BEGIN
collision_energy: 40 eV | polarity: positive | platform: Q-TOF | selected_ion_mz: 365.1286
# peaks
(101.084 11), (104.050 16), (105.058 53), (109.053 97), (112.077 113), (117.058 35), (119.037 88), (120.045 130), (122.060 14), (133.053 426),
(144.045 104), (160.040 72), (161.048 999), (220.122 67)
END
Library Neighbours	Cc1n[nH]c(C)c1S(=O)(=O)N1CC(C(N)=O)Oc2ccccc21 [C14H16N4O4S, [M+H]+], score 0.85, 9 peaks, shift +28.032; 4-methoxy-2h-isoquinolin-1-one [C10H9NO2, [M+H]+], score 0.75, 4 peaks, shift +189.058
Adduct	[M+H]+
Formula	C16H20N4O4S
Smiles	CCCNC(=O)C1CN(S(=O)(=O)c2cnn(C)c2)c2ccccc2O1
